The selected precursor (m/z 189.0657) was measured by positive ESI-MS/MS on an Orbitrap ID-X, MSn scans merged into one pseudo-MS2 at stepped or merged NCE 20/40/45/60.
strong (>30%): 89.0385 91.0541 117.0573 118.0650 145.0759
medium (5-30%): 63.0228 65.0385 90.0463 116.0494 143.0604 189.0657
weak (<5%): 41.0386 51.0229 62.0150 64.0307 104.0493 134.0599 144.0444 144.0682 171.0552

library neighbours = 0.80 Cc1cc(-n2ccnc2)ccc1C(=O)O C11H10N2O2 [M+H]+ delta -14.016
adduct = [M+H]+
candidate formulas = C10H8N2O2 (-0.8 ppm), C7H12ClF3 (+2.5 ppm), C5H9ClN6 (+3.7 ppm)
formula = C10H8N2O2
smiles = c1cc(C(=O)O)ccc1-c1cnc[nH]1
name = 4-(1H-Imidazol-4-yl)benzoic Acid
